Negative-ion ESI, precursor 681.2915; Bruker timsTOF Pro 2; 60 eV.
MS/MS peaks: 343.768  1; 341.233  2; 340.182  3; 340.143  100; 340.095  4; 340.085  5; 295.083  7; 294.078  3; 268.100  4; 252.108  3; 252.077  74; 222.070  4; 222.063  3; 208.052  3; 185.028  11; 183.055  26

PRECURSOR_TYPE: [2M-H]-
The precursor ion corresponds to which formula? C34H37N10O6-
Determine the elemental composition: C17H19N5O3
Predicted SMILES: CN(C)C(=O)NCCNC(=O)c1c[nH]nc1-c1cc2ccccc2o1
